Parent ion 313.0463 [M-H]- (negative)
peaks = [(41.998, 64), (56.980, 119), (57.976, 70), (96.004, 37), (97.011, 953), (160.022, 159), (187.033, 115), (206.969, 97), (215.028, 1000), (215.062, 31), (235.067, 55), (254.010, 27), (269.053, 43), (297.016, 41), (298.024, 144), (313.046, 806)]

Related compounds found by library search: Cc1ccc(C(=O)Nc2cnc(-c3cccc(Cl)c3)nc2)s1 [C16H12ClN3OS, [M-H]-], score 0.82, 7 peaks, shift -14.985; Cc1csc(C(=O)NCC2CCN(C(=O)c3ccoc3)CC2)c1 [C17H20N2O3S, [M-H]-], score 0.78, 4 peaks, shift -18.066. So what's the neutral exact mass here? 314.0548. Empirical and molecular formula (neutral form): C16H14N2OS2. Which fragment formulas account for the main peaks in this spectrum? 298.024 C15H10N2OS2-, 297.016 C15H9N2OS2-, 215.028 C11H7N2OS-, 187.033 C10H7N2S-, 160.022 C9H6NS-, 97.011 C5H5S-, 96.004 C5H4S-, 41.998 CNO-. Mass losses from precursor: CH3 (a methyl radical) to 298.024. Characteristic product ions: 41.998 = cyanate. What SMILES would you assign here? Cc1ccc(C(=O)NCc2cncc(-c3cccs3)c2)s1. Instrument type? Orbitrap ID-X, MSn scans merged into one pseudo-MS2. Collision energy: merged NCE 20/30/40/60.
